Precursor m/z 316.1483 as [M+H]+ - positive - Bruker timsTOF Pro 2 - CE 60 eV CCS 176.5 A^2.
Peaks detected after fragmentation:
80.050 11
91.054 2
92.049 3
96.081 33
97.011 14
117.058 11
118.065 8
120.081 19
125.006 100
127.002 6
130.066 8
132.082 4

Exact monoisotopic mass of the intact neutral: 315.1405. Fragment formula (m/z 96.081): C6H10N+. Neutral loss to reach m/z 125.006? C11H17N3. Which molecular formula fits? C17H21N3OS. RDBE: 9. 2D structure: Cc1ccc(C(=O)NCC2CCN(C)C2c2cccnc2)s1.
